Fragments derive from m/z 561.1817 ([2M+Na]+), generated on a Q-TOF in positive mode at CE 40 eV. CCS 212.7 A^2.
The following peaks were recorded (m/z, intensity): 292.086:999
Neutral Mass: 269.0964
Formula: C15H12FN3O
